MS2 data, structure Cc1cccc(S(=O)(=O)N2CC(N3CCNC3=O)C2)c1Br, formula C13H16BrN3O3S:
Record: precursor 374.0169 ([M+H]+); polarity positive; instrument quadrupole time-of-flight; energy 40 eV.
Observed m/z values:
80.0493	3	C5H6N+
85.0760	3	C4H9N2+
87.0552	5	C3H7N2O+
90.0466	9	C7H6+
99.0554	51	C4H7N2O+
112.0644	3	C5H8N2O+
113.0712	42	C5H9N2O+
125.0716	19	C6H9N2O+
141.0902	6
168.9652	100	C7H6Br+
196.9711	3
196.9755	3
232.9271	26	C7H6BrO2S+
